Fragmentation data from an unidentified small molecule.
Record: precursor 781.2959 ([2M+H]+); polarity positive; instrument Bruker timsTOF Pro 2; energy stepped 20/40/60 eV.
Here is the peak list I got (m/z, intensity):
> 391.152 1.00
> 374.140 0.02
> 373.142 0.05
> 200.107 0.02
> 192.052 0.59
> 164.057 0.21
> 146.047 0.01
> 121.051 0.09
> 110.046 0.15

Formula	C20H18N6O3
Groups	amide, benzene ring
Smiles	Cc1cccc(Oc2cccc(NC(=O)CCc3nc(-c4nnc[nH]4)no3)c2)c1
